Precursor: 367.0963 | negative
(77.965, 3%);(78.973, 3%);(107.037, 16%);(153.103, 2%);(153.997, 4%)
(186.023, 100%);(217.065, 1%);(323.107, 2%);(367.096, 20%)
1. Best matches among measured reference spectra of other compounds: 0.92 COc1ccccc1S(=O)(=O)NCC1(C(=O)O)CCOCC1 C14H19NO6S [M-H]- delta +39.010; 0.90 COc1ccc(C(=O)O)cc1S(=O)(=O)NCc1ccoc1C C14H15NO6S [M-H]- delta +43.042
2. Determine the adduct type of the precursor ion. [M-H]-
3. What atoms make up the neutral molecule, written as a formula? C16H20N2O6S
4. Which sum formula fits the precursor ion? C16H19N2O6S-
5. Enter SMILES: CCC(NS(=O)(=O)c1ccc(C(=O)O)cc1OC)c1c(C)noc1C
6. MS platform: Bruker timsTOF Pro 2
7. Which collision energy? 20/40/60 eV combined
8. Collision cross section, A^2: 198.4
